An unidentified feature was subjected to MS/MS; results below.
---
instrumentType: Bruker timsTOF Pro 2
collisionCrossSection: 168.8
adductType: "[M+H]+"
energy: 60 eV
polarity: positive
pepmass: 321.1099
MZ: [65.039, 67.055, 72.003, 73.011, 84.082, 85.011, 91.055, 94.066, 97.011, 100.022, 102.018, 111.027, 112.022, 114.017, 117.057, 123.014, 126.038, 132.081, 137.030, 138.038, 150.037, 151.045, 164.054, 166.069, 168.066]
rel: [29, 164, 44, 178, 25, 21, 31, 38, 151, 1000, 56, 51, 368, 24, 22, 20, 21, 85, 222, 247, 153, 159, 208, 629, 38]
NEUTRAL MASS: 320.1017
FORMULA: C16H20N2OS2
SMILES: Cc1csc(C2(NC(=O)CCc3ccsc3)CCCC2)n1
